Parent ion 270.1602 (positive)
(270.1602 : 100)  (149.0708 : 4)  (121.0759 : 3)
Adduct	[M+H]+
Formula	C16H19N3O
Precursor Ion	C16H20N3O+
Fragments	149.0708 C8H9N2O+; 121.0759 C7H9N2+
Smiles	Cc1ccc(NC(=O)C2CC2c2cncn2C)cc1C
Name	rac-(1R,2R)-N-(3,4-dimethylphenyl)-2-(1-methyl-1H-imidazol-5-yl)cyclopropane-1-carboxamide
Instrument	Orbitrap ID-X
Collision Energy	NCE 20
